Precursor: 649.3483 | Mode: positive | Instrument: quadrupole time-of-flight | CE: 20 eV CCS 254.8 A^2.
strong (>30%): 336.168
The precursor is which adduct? [2M+Na]+
Anyone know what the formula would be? C18H23N3O2
Elemental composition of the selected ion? C36H46N6NaO4+
